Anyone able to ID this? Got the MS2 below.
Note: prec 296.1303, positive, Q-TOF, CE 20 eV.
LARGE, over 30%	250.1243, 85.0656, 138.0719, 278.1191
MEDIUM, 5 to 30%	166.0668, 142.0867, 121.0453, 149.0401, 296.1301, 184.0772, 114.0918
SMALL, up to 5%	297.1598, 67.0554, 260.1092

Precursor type [M+H]+; M(neutral) = 296.1303 - 1.0073 = 295.1230 Da.
10 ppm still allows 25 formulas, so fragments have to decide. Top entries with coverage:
C15H18FNO4 +3.5 ppm, 81%
C11H23ClN3O2P +4.7 ppm, 50%
C9H19FN5O3P +7.0 ppm, 66%
C15H19ClFN3 -7.2 ppm, 50%
C10H16F3N5O2 -8.8 ppm, 52%
Result: C15H18FNO4 explains the most MS/MS signal at +3.5 ppm, RDBE 7.
Here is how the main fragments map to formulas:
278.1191 C15H17FNO3+, loss of water (H2O)
250.1243 C14H17FNO2+, loss of formic acid (or H2O + CO) (CH2O2)
166.0668 C9H9FNO+, loss of C6H10O3
138.0719 C8H9FN+, loss of C7H10O4
85.0656 C5H9O+, loss of C10H10FNO3
Fragment-to-structure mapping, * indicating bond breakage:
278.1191 *C(=O)C(CNC(=O)C1CCCCO1)c1ccc(F)cc1
250.1243 *C(CNC(=O)C1CCCCO1)c1ccc(F)cc1
138.0719 *NCC(*)c1ccc(F)cc1
85.0656 *C1CCCCO1
Structure: O=C(NCC(C(=O)O)c1ccc(F)cc1)C1CCCCO1 (C15H18FNO4).
